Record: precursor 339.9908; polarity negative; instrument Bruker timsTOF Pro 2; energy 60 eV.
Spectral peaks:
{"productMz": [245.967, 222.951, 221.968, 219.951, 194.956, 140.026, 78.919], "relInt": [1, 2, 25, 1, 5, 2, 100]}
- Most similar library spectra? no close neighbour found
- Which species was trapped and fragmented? [M-H]-
- Suggest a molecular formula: C13H10BrF2N3O
- Tentative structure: O=C(Nc1ccc2cc(Br)cnc2n1)C1CC1C(F)F
